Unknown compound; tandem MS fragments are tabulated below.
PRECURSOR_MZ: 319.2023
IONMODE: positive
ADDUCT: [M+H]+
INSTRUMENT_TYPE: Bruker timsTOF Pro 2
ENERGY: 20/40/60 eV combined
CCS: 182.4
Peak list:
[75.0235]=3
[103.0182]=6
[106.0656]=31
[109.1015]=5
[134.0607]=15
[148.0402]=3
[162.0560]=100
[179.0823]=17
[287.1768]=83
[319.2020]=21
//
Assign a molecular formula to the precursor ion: C18H27N2O3+. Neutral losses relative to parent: CH4O (methanol) to 287.1768. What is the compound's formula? C18H26N2O3. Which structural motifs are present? amide, methoxy, benzene ring. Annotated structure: CNC(=O)c1cccc(C(=O)NCC2(CCOC)CCCC2)c1.
